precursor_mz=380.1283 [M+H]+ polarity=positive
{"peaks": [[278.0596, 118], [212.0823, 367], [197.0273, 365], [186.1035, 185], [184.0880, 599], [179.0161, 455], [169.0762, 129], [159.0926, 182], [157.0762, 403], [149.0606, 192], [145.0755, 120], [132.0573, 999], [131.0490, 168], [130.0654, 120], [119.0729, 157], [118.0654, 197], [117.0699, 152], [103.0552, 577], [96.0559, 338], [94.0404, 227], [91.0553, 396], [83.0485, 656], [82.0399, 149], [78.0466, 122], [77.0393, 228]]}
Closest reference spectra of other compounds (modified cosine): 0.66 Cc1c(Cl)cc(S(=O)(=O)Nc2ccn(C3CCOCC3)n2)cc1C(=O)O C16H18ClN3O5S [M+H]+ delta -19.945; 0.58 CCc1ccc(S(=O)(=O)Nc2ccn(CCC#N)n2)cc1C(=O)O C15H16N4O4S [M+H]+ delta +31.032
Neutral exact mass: 379.1202
What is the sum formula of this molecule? C17H21N3O5S
Proposed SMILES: CCc1ccc(S(=O)(=O)Nc2ccn(C3CCOCC3)n2)cc1C(=O)O
MS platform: Bruker timsTOF Pro 2
Which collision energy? 60 eV
Collision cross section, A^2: 184.3
